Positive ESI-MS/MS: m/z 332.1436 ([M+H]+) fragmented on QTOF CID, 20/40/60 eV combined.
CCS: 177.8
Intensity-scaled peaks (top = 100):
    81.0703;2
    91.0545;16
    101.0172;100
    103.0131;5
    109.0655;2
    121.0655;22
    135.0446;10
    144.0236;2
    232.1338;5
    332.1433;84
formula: C17H21N3O2S
smiles: COc1ccccc1C1(CNC(=O)c2snnc2C)CCCC1
